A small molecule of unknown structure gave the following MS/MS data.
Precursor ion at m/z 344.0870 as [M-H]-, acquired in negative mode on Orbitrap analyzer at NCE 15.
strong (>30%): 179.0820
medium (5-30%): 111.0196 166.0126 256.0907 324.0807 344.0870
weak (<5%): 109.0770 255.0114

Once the [M-H]- adduct is accounted for, M = 344.0870 + 1.0073 = 345.0943 Da.
Formula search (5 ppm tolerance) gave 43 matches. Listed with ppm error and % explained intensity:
C17H16FN3O2S -1.3 ppm, 100%
C11H15F4N3O5 -1.5 ppm, 99%
C14H14F3N3O4 +1.8 ppm, 99%
Highest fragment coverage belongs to C17H16FN3O2S, which deviates by -1.3 ppm and has RDBE 11.
So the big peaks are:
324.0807 C17H14N3O2S-, loss of hydrogen fluoride (FH)
256.0907 C14H14N3S-, loss of C3HFO2
179.0820 C9H11N2O2-, loss of C8H4FNS
166.0126 C8H5FNS-, loss of C9H10N2O2
111.0196 C4H3N2O2-, loss of C13H12FNS
Likely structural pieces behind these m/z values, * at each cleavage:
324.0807 *c1ccc(C#N)cc1CSc1nc(O)cc(=O)n1C1CCCC1
179.0820 *c1nc(O)cc(=O)n1C1CCCC1
166.0126 *SCc1cc(C#N)ccc1F
111.0196 *c1nc(O)cc(=O)n1*
Verdict: N#Cc1ccc(F)c(CSc2nc(O)cc(=O)n2C2CCCC2)c1 (formula C17H16FN3O2S).
